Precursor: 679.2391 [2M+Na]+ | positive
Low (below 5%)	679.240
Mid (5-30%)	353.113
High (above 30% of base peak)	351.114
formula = C18H20N2O2S
precursor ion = C36H40N4NaO4S2+
instrument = Bruker timsTOF Pro 2
collision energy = 20 eV
ccs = 256.3
